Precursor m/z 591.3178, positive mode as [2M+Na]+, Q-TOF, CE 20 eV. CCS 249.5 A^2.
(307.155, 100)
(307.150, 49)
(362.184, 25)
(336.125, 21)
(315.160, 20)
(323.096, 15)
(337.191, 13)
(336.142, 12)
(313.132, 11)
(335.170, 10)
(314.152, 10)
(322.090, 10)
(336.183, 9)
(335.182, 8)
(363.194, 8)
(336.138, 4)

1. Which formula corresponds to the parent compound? C16H20N4O
